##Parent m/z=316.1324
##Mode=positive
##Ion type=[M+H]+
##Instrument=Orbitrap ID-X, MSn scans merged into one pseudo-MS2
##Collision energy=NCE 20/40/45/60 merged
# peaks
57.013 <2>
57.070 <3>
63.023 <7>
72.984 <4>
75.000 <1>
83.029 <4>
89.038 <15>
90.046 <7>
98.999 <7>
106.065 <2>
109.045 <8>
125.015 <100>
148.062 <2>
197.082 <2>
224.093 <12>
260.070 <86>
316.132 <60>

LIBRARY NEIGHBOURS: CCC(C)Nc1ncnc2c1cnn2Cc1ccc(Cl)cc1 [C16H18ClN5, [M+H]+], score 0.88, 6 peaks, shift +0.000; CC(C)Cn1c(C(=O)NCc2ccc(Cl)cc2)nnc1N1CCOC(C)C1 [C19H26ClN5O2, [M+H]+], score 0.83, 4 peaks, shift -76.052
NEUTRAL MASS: 315.1259
FORMULA: C21H17NO2
GROUPS: imide, benzene ring
SMILES: O=C1C2C(C(=O)N1c1ccc3ccccc3c1)C1C=CC2C12CC2
NAME: 2-(naphthalen-2-yl)-3a,4,7,7a-tetrahydro-1H-spiro[2-aza-4,7-methanoisoindole-8,1'-cyclopropane]-1,3(2H)-dione
